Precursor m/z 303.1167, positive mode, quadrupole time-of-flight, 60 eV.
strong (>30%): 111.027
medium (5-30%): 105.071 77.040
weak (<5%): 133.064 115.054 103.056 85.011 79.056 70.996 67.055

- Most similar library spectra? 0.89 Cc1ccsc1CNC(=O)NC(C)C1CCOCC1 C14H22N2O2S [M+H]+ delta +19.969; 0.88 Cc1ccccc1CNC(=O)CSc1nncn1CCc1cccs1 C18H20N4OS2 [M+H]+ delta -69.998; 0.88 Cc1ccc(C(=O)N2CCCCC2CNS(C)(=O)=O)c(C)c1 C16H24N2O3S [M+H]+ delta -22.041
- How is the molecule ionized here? [M+H]+
- From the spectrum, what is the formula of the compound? C16H18N2O2S
- Which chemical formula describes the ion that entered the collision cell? C16H19N2O2S+
- Identify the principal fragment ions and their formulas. 111.027 C6H7S+, 105.071 C8H9+, 85.011 C4H5S+, 79.056 C6H7+, 77.040 C6H5+
- Which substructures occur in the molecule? urea, benzene ring, thiophene
- Translate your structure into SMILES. c1csc(CNC(=O)NC2COc3ccccc3C2)c1C
